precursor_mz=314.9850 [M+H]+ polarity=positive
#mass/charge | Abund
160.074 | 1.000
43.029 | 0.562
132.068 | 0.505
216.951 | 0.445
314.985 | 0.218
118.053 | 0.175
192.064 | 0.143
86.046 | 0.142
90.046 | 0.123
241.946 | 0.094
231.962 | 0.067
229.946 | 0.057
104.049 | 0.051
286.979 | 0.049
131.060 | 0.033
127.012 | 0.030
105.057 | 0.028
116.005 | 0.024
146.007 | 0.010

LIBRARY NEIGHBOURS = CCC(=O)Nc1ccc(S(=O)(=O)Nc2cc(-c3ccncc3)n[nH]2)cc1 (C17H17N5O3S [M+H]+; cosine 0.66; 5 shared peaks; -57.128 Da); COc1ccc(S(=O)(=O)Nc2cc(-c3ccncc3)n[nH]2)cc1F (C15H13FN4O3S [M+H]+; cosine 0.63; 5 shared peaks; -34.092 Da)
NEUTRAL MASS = 313.9777
FORMULA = C8H7IN6
GROUPS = benzene ring
SMILES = c1c(I)cccc1C=Nn1nnnc1N
INSTRUMENT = Orbitrap ID-X
COLLISION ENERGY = 20% (normalized)
